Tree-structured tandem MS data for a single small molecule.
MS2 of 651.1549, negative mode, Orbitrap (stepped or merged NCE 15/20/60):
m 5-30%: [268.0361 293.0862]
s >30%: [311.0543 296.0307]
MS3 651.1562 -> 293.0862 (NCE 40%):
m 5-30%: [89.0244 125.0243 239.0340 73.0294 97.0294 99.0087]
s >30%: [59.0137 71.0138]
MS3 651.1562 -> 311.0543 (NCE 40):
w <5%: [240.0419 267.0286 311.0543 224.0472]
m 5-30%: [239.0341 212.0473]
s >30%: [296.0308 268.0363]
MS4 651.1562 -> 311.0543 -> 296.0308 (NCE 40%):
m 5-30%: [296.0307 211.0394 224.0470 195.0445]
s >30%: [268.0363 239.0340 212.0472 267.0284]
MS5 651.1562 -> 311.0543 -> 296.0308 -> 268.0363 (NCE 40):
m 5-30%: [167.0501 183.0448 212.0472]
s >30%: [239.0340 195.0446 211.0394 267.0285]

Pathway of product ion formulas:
C29H31O17- -(C18H14O8)-> C11H17O9-
C29H31O17- -(C12H20O11)-> C17H11O6- -(CH3)-> C16H8O6- -(CO)-> C15H8O5-
adduct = [M+HCOO]-
formula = C28H30O15
class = Phenylpropanoids and polyketides > Isoflavonoids > Isoflavonoid O-glycosides
smiles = C1OC(OCC2OC(Oc3cc4occ(-c5ccc6c(c5)OCO6)c(=O)c4cc3OC)C(O)C(O)C2O)C(O)C1(O)CO
